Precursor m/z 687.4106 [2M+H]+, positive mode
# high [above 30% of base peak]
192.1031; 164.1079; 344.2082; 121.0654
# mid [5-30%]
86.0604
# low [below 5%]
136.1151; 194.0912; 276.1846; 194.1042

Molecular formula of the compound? C18H25N5O2. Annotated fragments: 344.2082 C18H26N5O2+, 192.1031 C11H14NO2+, 164.1079 C10H14NO+, 121.0654 C8H9O+, 86.0604 C4H8NO+. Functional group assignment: amide; secondary amine; benzene ring. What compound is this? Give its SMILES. Cc1nnc2n1CC(NCc1ccccc1OCC(=O)N(C)C)CC2. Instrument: Bruker timsTOF Pro 2. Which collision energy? 60 eV. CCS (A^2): 261.9.
